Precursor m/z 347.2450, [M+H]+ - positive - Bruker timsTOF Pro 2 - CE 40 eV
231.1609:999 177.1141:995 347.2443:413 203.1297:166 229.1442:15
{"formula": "C19H30N4O2", "fragments": "231.1609 C13H19N4+; 203.1297 C11H15N4+; 177.1141 C9H13N4+", "groups": "piperidine; pyrrolidine; pyrimidine", "smiles": "c1nc(N2CCCC2)cc(N2CCC(OCC3CCCCO3)CC2)n1", "name": "4-{4-[(oxan-2-yl)methoxy]piperidin-1-yl}-6-(pyrrolidin-1-yl)pyrimidine"}
